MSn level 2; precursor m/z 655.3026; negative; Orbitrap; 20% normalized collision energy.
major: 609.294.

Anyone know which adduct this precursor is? [M+HCOO]-
What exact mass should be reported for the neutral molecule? 610.3043
Chemical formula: C37H42N2O6
Q: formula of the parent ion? C38H43N2O8-
What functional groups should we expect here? phenol; methoxy; tertiary amine; benzene ring
Top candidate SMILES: COc1cc2c(cc1OC)C(Cc1ccc(O)c(Oc3cc4c(cc3OC)CCN(C)C4Cc3ccc(O)cc3)c1)N(C)CC2
Record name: Liensinine
Characteristic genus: Nelumbo
